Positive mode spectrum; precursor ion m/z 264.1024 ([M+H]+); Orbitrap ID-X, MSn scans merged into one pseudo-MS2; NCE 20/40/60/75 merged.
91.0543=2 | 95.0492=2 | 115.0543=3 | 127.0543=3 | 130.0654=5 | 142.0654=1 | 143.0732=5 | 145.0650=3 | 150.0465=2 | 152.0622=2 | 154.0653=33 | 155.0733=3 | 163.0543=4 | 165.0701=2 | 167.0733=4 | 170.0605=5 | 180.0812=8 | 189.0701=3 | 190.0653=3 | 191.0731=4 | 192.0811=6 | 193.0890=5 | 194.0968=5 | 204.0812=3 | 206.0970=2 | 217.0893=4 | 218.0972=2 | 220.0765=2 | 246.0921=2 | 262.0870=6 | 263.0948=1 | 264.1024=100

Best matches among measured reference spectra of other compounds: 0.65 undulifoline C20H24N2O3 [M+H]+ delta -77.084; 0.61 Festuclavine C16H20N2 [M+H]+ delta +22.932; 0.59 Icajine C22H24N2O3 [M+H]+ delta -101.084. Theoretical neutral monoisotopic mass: 263.0946. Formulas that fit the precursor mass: C17H13NO2 (+1.9 ppm), C7H11F2N7O2 (+3.4 ppm), C6H16ClF2N5O2 (-3.6 ppm); 11 CHNOPSFCl formulas within 5 ppm. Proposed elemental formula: C17H13NO2. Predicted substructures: phenol, benzene ring, pyridine. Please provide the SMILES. Oc1cc(O)cc(C=Cc2ccnc3ccccc23)c1. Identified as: RV01.
